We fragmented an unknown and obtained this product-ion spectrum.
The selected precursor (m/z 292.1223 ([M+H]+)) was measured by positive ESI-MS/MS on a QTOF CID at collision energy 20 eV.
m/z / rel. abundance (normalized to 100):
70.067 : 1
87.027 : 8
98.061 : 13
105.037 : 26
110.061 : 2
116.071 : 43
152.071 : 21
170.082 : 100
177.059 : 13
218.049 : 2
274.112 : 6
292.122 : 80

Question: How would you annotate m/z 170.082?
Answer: C8H12NO3+
Question: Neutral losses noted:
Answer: H2O (water) to 274.112
Question: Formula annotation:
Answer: C12H21NO5S
Question: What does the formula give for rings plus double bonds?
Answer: 3
Question: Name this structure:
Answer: 1-[3-(2-methylpropanesulfonyl)propanoyl]pyrrolidine-3-carboxylic acid
Question: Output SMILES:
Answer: CC(C)CS(=O)(=O)CCC(=O)N1CCC(C(=O)O)C1
